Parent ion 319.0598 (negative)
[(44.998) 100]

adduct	[M+HCOO]-
candidate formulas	C13H11ClN4O (-2.0 ppm), C10H14N2O5S (-2.7 ppm), C5H13Cl2FN8 (-3.0 ppm), C8H8F2N6O3 (-3.6 ppm), C16H9F3O (+3.8 ppm); 25 CHNOPSFCl formulas within 5 ppm
formula	C10H14N2O5S
smiles	CN(C)S(=O)(=O)c1ccc(C(=O)N2CC(O)C2)o1
instrument	Orbitrap ID-X
collision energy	stepped or merged NCE 15/20/60
